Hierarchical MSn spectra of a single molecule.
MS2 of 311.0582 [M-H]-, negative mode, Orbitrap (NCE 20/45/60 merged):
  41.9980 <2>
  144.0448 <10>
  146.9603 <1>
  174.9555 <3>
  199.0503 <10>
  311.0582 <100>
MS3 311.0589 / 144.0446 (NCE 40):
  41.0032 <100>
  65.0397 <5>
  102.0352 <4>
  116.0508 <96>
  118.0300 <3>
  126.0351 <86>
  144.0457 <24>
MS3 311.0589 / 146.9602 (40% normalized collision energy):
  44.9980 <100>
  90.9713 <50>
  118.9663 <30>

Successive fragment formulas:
C17H12ClN2O2-, minus C8H6ClNO gives C9H6NO-
1. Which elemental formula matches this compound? C17H13ClN2O2
2. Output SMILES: O=C(NCc1cncc(-c2ccco2)c1)c1cccc(Cl)c1
